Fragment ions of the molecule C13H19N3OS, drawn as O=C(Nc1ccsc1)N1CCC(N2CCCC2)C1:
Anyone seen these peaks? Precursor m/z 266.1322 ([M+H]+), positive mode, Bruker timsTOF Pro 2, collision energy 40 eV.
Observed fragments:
strong (>30%): 139.087 [C7H11N2O+]
medium (5-30%): 70.066 [C4H8N+] 82.066 [C5H8N+] 84.081 [C5H10N+] 113.108 [C6H13N2+] 124.113 [C8H14N+] 126.001 [C5H4NOS+] 167.118 [C9H15N2O+]
weak (<5%): 96.081 [C6H10N+] 97.040 [C4H5N2O+] 98.006 [C4H4NS+] 98.061 [C5H8NO+]
CCS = 161.9
